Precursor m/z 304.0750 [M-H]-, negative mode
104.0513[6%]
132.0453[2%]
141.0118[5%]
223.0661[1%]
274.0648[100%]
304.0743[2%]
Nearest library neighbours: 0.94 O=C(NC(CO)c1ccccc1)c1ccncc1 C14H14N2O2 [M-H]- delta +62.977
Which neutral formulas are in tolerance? C9H16ClN7OS (-0.9 ppm), C16H16ClNO3 (+1.3 ppm), C11H16ClF4NO2 (+5.6 ppm), C8H21FN3O2PS2 (+8.5 ppm), C10H21Cl2NO5 (+8.5 ppm); 56 CHNOPSFCl formulas within 10 ppm
State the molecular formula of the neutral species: C16H16ClNO3
Major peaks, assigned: 274.0648 C15H13ClNO2-; 141.0118 C7H6ClO-; 104.0513 C7H6N-
Give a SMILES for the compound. COc1cc(C(=O)NC(CO)c2ccccc2)ccc1Cl
Instrument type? Bruker timsTOF Pro 2
Which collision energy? 20 eV
CCS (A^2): 174.5
